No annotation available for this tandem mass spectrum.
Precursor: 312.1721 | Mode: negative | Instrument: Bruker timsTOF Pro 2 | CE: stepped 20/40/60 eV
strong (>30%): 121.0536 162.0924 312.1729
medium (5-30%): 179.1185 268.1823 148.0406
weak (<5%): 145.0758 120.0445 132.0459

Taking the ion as [M-H]-, the neutral mass is 312.1721 + 1.0073 = 313.1794 Da.
There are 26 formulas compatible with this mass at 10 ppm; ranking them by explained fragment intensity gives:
C18H23N3O2 +1.1 ppm, 99%
C15H24FN3O3 -2.5 ppm, 99%
C9H25FN7O2P +0.8 ppm, 95%
C8H21F2N9O2 +2.4 ppm, 95%
C13H24ClN7 +3.8 ppm, 94%
Coverage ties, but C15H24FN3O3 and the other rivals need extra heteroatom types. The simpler C18H23N3O2 is right (+1.1 ppm; RDBE 9).
MS2 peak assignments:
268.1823 C17H22N3-, loss of CO2
162.0924 C10H12NO-, loss of C8H10N2O
148.0406 C8H6NO2-, loss of C10H16N2
121.0536 C7H7NO-, loss of C11H15N2O
Taken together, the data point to Cc1ccc2c(c1)OC(C)CN2C(=O)c1cc(CC(C)C)n[nH]1 (C18H23N3O2).
